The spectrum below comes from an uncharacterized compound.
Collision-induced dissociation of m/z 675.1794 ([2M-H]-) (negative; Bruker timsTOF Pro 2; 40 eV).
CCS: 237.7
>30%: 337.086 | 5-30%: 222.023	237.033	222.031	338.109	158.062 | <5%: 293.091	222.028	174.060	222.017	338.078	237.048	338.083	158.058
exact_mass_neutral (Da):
338.0936
Precursor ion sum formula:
C30H35N4O10S2-
Can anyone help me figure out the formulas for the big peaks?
222.023 C10H8NO3S-, 158.062 C10H8NO-
Formula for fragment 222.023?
C10H8NO3S-
From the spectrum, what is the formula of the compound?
C15H18N2O5S
RDB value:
8
Which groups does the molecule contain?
carboxylic acid; methoxy; sulfonamide; benzene ring; pyridine
Give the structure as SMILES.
c1cc(OC)c2cccnc2c1S(=O)(=O)NC(CCC)C(=O)O
Substance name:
2-(5-methoxyquinoline-8-sulfonamido)pentanoic acid
